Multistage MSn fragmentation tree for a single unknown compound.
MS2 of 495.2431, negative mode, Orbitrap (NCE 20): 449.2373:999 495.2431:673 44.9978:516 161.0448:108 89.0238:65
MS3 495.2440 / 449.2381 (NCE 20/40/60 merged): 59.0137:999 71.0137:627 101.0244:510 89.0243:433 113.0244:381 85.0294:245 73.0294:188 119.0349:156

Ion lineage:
C22H39O12-, minus CH2O2 gives C21H37O10-
adduct: [M+HCOO]-
formula: C21H38O10
np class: Terpenoids / Sesquiterpenoids / Guaiane sesquiterpenoids
smiles: CC(C)(OC1OC(CO)C(O)C(O)C1O)C1CCC(O)(CO)C2CC(O)C(C)(O)C2C1
name: Atractyloside B
